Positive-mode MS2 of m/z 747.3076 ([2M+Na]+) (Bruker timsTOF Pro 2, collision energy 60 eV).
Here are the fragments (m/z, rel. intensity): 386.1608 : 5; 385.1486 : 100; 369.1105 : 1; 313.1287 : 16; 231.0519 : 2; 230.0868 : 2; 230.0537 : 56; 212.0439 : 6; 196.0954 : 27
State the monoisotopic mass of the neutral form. 362.1590. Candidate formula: C17H22N4O5. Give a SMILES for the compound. Cc1[nH]c2ccnn2c(=O)c1CC(=O)N(CCC(=O)O)CC1CCCO1.
